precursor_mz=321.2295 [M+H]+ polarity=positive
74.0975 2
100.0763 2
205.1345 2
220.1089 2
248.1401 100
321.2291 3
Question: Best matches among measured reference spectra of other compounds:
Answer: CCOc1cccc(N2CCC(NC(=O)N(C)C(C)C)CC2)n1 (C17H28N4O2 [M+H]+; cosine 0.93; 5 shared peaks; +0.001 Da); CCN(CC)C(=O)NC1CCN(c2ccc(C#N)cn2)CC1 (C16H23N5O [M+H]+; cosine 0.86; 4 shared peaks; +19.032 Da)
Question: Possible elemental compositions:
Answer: C15H33N2O3P (-2.0 ppm), C16H33ClN2O2 (-2.6 ppm), C17H28N4O2 (+3.1 ppm); 12 CHNOPSFCl formulas within 10 ppm
Question: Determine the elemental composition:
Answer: C17H28N4O2
Question: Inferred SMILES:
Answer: CCOc1cccc(N2CCC(NC(=O)N(CC)CC)CC2)n1
Question: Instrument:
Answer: Bruker timsTOF Pro 2
Question: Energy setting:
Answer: 20 eV
Question: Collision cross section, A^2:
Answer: 181.4
